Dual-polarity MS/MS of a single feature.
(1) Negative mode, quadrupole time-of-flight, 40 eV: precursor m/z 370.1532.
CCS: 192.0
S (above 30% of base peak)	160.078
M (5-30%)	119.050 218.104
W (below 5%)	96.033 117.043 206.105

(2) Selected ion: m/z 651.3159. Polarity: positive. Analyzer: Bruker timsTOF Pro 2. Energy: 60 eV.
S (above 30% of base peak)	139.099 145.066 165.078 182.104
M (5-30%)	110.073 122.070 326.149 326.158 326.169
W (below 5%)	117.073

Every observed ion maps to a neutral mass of 325.1550 from 370.1532 as [M+HCOO]-; 325.1543 from 651.3159 as [2M+H]+.
Q: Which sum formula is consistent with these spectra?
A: C17H19N5O2
Q: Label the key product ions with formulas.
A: from the [M+HCOO]- precursor, 160.078 C10H10NO-, 119.050 C8H7O-
Q: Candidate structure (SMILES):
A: CC(NC(=O)NCc1nnc2n1CCC2)c1cc2ccccc2o1
